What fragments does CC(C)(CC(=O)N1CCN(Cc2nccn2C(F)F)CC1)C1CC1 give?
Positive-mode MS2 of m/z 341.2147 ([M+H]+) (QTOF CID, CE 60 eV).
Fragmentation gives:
131.042:10[C5H5F2N2+] 99.092:100[C5H11N2+] 97.102:2[C7H13+] 97.076:2[C5H9N2+] 84.069:13[C4H8N2+] 83.086:18[C6H11+] 81.046:10 70.066:14[C4H8N+]
CCS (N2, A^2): 182.1
